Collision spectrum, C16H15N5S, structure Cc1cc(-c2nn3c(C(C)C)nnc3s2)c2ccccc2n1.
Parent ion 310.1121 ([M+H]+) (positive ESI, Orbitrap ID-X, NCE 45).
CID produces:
> 30 % at m/z 169.0762 182.0716 187.0452 198.0249.
5–30 % at m/z 142.0652 [C10H8N+] 155.0604 173.0713 186.0374 209.0825 212.0407 310.1127 [C16H16N5S+].
